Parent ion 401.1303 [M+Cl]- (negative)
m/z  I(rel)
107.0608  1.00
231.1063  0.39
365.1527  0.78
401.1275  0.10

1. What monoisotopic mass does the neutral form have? 366.1604
2. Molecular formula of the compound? C19H19FN6O
3. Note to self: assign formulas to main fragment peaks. 365.1527 C19H18FN6O-, 107.0608 C6H7N2-
4. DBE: 13
5. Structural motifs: urea, benzene ring, pyridine, aryl fluoride
6. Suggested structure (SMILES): Cc1ccncc1NC(=O)NC1CCc2nnc(-c3ccc(F)cc3)n2C1
7. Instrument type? Bruker timsTOF Pro 2
8. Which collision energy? 20/40/60 eV combined
9. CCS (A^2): 197.5
